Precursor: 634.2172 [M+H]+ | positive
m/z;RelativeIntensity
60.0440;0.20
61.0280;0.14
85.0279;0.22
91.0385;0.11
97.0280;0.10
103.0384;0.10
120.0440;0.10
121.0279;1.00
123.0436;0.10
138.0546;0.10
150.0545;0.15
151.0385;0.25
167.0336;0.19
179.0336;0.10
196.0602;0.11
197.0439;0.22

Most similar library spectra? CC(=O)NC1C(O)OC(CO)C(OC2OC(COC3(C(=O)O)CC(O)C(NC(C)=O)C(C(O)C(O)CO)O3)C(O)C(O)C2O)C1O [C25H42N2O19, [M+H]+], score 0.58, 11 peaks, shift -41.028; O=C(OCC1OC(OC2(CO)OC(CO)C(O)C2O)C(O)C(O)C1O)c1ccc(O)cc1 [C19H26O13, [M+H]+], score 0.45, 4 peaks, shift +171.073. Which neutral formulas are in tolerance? C19H41ClFN5O13S (+0.8 ppm), C27H33F2N9O3S2 (-2.6 ppm), C23H39NO19 (-2.7 ppm), C30H37Cl2N5O6 (-3.4 ppm), C34H32N7O2PS (+3.7 ppm); 403 CHNOPSFCl formulas within 5 ppm. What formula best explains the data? C23H39NO19. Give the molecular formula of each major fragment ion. 197.0439 C9H9O5+; 196.0602 C9H10NO4+; 167.0336 C8H7O4+; 150.0545 C8H8NO2+; 91.0385 C3H7O3+; 85.0279 C4H5O2+; 61.0280 C2H5O2+; 60.0440 C2H6NO+. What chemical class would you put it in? Lipids and lipid-like molecules > Fatty Acyls. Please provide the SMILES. CC(=O)NC1C(O)CC(OC2C(O)C(CO)OC(OC(C(O)CO)C(O)C(O)C=O)C2O)(C(=O)O)OC1C(O)C(O)CO. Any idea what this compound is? 3'-Sialyllactose. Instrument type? Orbitrap ID-X. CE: NCE 60%.
